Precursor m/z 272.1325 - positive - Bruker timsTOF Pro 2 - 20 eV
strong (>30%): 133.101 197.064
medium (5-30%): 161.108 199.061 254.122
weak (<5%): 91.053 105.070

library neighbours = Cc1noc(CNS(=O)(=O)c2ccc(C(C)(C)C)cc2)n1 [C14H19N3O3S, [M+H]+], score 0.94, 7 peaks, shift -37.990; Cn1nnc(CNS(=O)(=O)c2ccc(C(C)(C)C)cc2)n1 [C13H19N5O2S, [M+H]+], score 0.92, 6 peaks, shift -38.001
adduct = [M+H]+
candidate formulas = C8H16F3N5O2 (-1.4 ppm), C13H21NO3S (+3.7 ppm), C12H24Cl2FN (-6.5 ppm), C8H22ClN5OS (+6.9 ppm), C8H19F2N5OS (-9.6 ppm); 16 CHNOPSFCl formulas within 10 ppm
formula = C13H21NO3S
smiles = c1cc(S(=O)(=O)NCC(C)O)ccc1C(C)(C)C
